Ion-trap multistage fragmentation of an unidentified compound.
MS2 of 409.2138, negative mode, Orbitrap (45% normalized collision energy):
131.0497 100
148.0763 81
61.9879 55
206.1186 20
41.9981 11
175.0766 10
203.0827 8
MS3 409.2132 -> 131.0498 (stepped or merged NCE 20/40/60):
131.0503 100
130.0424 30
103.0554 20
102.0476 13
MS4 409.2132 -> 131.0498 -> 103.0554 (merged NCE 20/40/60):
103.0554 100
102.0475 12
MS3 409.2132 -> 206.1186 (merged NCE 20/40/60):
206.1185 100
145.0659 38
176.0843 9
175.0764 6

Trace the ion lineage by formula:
C24H29N2O4- -(C15H22N2O3)-> C9H7O- -(CO)-> C8H7-
C24H29N2O4- -(C12H13NO2)-> C12H16NO2-
{"adduct": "[M-H]-", "formula": "C24H30N2O4", "smiles": "CCOc1ccc(C2(CNC(=O)NC3CCc4c(O)cccc43)CCOCC2)cc1"}
